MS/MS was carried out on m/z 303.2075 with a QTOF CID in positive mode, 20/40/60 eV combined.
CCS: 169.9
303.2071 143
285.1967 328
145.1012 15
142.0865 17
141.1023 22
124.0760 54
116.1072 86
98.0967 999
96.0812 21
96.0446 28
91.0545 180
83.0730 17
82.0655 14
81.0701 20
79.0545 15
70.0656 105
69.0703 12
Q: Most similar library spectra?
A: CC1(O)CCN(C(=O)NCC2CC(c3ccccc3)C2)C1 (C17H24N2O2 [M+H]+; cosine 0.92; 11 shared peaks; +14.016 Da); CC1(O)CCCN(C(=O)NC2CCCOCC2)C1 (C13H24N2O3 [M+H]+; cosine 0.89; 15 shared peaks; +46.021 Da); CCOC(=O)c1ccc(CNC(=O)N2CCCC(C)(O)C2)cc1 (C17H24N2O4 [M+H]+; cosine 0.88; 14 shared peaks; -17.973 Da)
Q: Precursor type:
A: [M+H]+
Q: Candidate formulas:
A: C11H26N8S (+0.4 ppm), C18H26N2O2 (+2.6 ppm), C13H27ClN6 (+5.5 ppm), C13H26F4N2O (+6.9 ppm), C15H30N2O2S (-8.5 ppm); 11 CHNOPSFCl formulas within 10 ppm
Q: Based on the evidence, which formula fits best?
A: C18H26N2O2
Q: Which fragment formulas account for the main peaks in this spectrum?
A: 285.1967 C18H25N2O+, 116.1072 C6H14NO+, 98.0967 C6H12N+, 91.0545 C7H7+, 70.0656 C4H8N+
Q: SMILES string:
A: C(=O)(NCC1(c2ccccc2)CCC1)N1CCCC(C)(O)C1
